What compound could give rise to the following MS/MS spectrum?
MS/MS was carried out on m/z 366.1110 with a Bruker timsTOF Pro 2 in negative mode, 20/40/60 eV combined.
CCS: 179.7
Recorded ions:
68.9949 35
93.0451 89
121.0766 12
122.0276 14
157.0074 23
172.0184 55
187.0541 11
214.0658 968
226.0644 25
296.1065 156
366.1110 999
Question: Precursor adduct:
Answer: [M-H]-
Question: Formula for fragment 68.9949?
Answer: CF3-
Question: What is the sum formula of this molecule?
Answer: C14H20F3N3O3S
Question: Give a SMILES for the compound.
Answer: CC(C)NS(=O)(=O)c1cccnc1N1CCC(O)(C(F)(F)F)CC1
Question: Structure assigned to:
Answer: 2-[4-hydroxy-4-(trifluoromethyl)piperidin-1-yl]-N-(propan-2-yl)pyridine-3-sulfonamide
